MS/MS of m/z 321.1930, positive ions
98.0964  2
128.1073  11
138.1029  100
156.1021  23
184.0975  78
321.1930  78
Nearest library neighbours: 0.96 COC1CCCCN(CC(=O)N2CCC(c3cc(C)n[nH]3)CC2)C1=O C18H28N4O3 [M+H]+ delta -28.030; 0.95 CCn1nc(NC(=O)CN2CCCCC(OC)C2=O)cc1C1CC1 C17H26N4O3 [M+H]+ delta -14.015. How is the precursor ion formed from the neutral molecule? [M+H]+. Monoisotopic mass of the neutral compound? 320.1848. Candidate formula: C16H24N4O3. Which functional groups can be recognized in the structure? amide, lactam, methoxy, pyrazole. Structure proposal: N(C(=O)CN1CCCCC(OC)C1=O)c1c2c(nn1C)CCC2. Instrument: Bruker timsTOF Pro 2. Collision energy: 20 eV. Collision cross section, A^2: 177.5.
